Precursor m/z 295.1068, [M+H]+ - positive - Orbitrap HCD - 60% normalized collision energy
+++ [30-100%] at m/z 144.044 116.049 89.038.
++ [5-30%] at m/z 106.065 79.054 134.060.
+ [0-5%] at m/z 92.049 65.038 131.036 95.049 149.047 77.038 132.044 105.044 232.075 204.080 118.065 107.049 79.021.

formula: C17H14N2O3
smiles: O=C(NC(C(=O)O)c1ccccc1)c1cc2ccccc2[nH]1
